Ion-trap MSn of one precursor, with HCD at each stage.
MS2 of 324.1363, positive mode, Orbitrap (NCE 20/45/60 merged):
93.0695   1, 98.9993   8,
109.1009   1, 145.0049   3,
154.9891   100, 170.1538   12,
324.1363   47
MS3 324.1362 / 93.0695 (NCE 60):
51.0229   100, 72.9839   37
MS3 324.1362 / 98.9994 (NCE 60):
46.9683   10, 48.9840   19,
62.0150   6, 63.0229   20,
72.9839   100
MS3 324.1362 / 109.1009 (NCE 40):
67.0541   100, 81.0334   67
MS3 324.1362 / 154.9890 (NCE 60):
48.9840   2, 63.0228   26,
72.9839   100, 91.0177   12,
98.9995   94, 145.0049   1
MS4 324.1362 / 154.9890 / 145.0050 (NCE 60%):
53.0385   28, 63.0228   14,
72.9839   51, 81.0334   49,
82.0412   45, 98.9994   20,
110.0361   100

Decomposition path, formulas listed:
C17H23ClNO3+, minus C10H14ClNO3 gives C7H9+
C17H23ClNO3+, minus C12H19NO3 gives C5H4Cl+
C17H23ClNO3+, minus C9H10ClNO3 gives C8H13+
C17H23ClNO3+, minus C10H19NO gives C7H4ClO2+
Adduct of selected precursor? [M+H]+. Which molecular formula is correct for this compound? C17H22ClNO3. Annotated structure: O=C(c1ccc(O)c(Cl)c1)N1CCC(C2CCOCC2)CC1.
